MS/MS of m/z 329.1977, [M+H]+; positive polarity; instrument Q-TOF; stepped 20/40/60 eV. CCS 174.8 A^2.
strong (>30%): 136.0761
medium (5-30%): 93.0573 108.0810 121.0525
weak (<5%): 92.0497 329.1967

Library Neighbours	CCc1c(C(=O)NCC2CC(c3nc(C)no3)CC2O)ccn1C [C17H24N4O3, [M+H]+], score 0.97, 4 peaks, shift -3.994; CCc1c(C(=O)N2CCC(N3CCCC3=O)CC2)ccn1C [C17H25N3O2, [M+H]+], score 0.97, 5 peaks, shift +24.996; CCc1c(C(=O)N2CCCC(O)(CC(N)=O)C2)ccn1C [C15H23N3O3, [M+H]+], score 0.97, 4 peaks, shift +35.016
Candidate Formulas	C18H24N4O2 (+1.5 ppm), C10H28N6O4S (+3.5 ppm), C11H29N4O5P (+8.7 ppm), C15H28N4O2S (-8.8 ppm), C18H29FO2S (+9.7 ppm); 30 CHNOPSFCl formulas within 10 ppm
Formula	C18H24N4O2
Smiles	CCc1c(C(=O)N2CC3CCCC3(c3nc(C)no3)C2)ccn1C
